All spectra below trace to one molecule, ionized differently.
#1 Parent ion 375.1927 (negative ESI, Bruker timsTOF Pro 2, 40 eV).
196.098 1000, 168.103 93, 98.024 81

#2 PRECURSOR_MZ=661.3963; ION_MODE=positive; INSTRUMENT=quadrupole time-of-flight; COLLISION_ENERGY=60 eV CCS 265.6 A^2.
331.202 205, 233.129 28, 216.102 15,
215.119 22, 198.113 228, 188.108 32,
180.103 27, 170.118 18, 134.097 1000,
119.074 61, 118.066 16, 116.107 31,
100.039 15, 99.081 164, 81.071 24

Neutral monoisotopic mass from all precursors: 330.1945 from 375.1927 as [M+HCOO]-; 330.1945 from 661.3963 as [2M+H]+.
Predicted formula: C19H26N2O3
What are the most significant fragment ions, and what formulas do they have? from the [2M+H]+ precursor, 331.202 C19H27N2O3+; 198.113 C10H16NO3+; 134.097 C9H12N+; 119.074 C8H9N+; 99.081 C6H11O+
Inferred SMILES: c1cccc(N2CC(C(=O)NC(C)C3CCCO3)CC2=O)c1CC
